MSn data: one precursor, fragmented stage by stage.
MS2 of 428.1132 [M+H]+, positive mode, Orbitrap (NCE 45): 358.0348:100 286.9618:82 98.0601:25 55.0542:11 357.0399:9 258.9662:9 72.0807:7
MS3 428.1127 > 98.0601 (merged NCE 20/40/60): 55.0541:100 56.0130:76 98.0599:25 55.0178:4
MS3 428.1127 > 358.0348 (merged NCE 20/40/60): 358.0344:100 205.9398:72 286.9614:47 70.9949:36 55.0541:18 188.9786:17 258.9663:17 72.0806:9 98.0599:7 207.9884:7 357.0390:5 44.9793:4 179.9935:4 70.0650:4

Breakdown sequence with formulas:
C18H26N3O3S3+ -(C13H18N2O2S3)-> C5H8NO+
C18H26N3O3S3+ -(C5H10)-> C13H16N3O3S3+
- Empirical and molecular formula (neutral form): C18H25N3O3S3
- Structure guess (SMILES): CCC(C)(C)NS(=O)(=O)c1cc(-c2nc(C)c(C(=O)N3CCCC3)s2)cs1
- Which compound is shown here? 4-[4-METHYL-5-(PYRROLIDINE-1-CARBONYL)-1,3-THIAZOL-2-YL]-N-(2-METHYLBUTAN-2-YL)THIOPHENE-2-SULFONAMIDE
